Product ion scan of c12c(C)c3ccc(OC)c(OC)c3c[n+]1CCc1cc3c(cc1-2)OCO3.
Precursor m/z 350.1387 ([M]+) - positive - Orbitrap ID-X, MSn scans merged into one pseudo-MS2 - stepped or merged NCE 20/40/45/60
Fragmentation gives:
strong (>30%): 350.1383 [C21H20NO4+] 306.1123 [C19H16NO3+] 334.1070 [C20H16NO4+]
medium (5-30%): 335.1149 [C20H17NO4+] 332.0914 292.0968 [C18H14NO3+] 320.0913 [C19H14NO4+] 318.1122 [C20H16NO3+]
